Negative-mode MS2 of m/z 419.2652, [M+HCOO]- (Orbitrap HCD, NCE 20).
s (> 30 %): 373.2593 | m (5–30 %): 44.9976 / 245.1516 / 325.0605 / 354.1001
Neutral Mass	374.2682
Candidate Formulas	C14H31FN10O (+1.0 ppm), C21H34N4O2 (-3.2 ppm), C19H33F3N4 (+3.4 ppm); 11 CHNOPSFCl formulas within 5 ppm
Formula	C21H34N4O2
Precursor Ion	C22H35N4O4-
Groups	tertiary amine, nitrile, morpholine
Smiles	CCCCC1CCC(c2nc(C#N)c(NCCCN3CCOCC3)o2)CC1
